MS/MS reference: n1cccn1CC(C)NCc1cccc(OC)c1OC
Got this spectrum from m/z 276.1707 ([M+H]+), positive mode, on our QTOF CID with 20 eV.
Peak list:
- SMALL: 121.0652 / 208.1337 / 219.1136
- MEDIUM: 199.1232 / 276.1713
- LARGE: 136.0523 / 151.0759
Ion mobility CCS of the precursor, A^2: 161.5
